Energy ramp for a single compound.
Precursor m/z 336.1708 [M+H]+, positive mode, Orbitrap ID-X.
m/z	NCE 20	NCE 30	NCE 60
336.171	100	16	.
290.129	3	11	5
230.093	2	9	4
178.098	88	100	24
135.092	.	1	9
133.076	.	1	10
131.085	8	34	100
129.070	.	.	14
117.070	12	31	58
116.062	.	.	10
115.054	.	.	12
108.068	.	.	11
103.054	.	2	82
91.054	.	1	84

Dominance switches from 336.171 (C20H22N3O2+) to 131.085 (C10H11+) across the collision energy range.
Q: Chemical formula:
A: C20H21N3O2
Q: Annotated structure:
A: O=C1NCCN1c1cccc(NC(=O)C2(c3ccccc3)CCC2)c1
